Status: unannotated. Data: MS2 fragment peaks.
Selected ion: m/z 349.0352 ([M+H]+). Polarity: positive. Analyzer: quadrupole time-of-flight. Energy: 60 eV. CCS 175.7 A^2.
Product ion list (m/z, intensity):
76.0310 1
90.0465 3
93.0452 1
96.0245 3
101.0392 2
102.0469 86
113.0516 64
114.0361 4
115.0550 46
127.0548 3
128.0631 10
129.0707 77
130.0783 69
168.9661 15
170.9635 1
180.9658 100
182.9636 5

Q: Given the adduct [M+H]+, what is the neutral mass? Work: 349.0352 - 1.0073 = 348.0279 Da.
The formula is C16H14BrFN2O (+1.6 ppm, RDBE 10).
Can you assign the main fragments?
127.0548 C10H7+, loss of C6H8BrFN2O
113.0516 C5H6FN2+, loss of C11H9BrO
96.0245 C5H3FN+, loss of C11H12BrNO
Interpreted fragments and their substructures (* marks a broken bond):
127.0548 *c1ccc(C2(*)CCC2)cc1
113.0516 *Nc1ccncc1F
96.0245 *c1ccncc1F
Record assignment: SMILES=O=C(Nc1ccncc1F)C1(c2ccc(Br)cc2)CCC1; formula=C16H14BrFN2O
